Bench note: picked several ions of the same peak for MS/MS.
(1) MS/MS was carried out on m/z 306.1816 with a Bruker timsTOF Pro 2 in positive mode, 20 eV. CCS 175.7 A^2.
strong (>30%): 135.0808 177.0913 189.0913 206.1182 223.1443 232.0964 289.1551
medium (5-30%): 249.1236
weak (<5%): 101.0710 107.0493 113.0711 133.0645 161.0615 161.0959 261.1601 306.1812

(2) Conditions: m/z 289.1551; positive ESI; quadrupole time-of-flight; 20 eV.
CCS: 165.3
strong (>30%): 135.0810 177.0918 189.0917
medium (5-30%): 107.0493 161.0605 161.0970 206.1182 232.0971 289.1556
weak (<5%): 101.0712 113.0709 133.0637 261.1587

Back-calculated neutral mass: 305.1743 from 306.1816 as [M+H]+; 305.1744 from 289.1551 as [M+H-NH3]+.
1. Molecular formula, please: C16H23N3O3
2. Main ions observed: from the [M+H-NH3]+ precursor, 232.0971 C13H14NO3+; 206.1182 C12H16NO2+; 189.0917 C12H13O2+; 177.0918 C11H13O2+; 135.0810 C9H11O+
3. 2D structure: C(=O)(NCC(Cc1ccc(OCC)cc1)C(N)=O)NC1CC1
4. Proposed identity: 3-[(cyclopropylcarbamoyl)amino]-2-[(4-ethoxyphenyl)methyl]propanamide
